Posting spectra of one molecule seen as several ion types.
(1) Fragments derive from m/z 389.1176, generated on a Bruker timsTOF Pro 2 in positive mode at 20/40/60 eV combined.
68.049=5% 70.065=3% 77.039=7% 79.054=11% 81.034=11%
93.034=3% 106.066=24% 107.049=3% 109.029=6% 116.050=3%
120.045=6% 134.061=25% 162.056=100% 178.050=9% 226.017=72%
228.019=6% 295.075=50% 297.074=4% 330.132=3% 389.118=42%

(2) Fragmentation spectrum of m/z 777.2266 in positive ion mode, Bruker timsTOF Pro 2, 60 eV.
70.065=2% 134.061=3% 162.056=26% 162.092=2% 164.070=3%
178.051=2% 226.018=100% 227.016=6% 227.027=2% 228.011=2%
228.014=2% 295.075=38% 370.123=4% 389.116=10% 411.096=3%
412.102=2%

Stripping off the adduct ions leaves 388.1103 from 389.1176 as [M+H]+; 388.1097 from 777.2266 as [2M+H]+.
formula	C19H20N2O5S
fragments	from the [2M+H]+ precursor, 389.116 C19H21N2O5S+; 226.018 C9H8NO4S+; 162.056 C9H8NO2+
smiles	O=C1NCCOc2ccc(S(=O)(=O)N3CCC(Oc4ccccc4)C3)cc21
